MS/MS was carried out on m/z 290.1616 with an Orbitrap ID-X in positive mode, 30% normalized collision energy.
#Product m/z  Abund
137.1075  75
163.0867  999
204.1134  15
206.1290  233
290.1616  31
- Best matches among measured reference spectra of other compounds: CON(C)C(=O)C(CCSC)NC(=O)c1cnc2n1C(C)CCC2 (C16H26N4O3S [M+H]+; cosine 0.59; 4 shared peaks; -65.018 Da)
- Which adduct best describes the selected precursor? [M+H]+
- Formulas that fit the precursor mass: C14H19N5O2 (+1.6 ppm), C14H27NOS2 (+3.2 ppm), C11H23ClF3N3 (+3.7 ppm); 8 CHNOPSFCl formulas within 5 ppm
- Anyone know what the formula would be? C14H19N5O2
- MS2 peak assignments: 206.1290 C11H16N3O+, 163.0867 C9H11N2O+, 137.1075 C8H13N2+
- Putative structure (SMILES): Cc1noc(C(C)NC(=O)c2c3c(nn2C)CCCC3)n1
